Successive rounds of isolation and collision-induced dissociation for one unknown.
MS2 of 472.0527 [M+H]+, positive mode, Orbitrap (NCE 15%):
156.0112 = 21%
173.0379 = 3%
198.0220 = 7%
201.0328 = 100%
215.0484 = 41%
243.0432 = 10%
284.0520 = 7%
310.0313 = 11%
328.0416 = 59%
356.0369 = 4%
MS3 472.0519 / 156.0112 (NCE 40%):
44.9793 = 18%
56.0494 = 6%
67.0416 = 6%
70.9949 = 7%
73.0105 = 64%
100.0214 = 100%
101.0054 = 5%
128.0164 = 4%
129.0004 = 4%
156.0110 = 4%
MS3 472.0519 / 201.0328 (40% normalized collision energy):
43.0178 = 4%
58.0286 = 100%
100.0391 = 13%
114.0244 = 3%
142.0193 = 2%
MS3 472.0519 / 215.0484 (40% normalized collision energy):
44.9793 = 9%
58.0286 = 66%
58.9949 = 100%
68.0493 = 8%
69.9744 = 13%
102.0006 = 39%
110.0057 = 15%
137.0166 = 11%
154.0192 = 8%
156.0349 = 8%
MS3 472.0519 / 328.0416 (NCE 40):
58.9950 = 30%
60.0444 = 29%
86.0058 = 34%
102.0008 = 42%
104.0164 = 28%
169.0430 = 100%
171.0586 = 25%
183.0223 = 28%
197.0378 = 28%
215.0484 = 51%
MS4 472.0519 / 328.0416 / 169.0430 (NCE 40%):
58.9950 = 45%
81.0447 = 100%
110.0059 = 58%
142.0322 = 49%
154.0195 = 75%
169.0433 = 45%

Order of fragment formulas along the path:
C15H18N7O5S3+, minus C9H12N6O3S2 gives C6H6NO2S+
C15H18N7O5S3+, minus C8H9N5O2S2 gives C7H9N2O3S+
C15H18N7O5S3+, minus C7H7N5O2S2 gives C8H11N2O3S+
C15H18N7O5S3+, minus C3H4N4OS gives C12H14N3O4S2+, minus C5H5NO3S gives C7H9N2OS+
- Composition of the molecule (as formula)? C15H17N7O5S3
- 2D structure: COC1(NC(=O)CSCC#N)C(=O)N2C(C(=O)O)=C(CSc3nnnn3C)CSC21
- State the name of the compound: cefmetazole
